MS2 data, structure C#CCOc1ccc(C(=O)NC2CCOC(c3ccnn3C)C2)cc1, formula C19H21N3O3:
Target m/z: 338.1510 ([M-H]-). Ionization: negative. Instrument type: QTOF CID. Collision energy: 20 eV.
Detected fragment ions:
above 30% of base peak | 299.1273 [C16H17N3O3-]; 338.1512 [C19H20N3O3-]; 131.0501 [C9H7O-]
5-30% | 135.0331 [C7H5NO2-]; 120.0218; 162.0557 [C9H8NO2-]
below 5% | 92.0276; 176.0700 [C10H10NO2-]; 271.0936 [C14H13N3O3-]
Collision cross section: 190.7
